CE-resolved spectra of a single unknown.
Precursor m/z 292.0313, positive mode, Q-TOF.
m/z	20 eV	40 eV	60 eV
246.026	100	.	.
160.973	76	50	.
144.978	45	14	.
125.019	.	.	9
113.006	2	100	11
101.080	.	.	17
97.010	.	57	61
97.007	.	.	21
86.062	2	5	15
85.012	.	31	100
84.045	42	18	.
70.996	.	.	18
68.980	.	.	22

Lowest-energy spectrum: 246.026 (C9H12NO3S2+) on top. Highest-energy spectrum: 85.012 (C4H5S+) on top.
{"adduct": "[M+H]+", "fragments": "246.026 C9H12NO3S2+, 160.973 C5H5O2S2+, 144.978 C5H5OS2+, 97.010 C5H5S+, 86.062 C4H8NO+, 85.012 C4H5S+, 84.045 C4H6NO+", "formula": "C10H13NO5S2", "smiles": "Cc1csc(S(=O)(=O)N2CCOC(C(=O)O)C2)c1"}
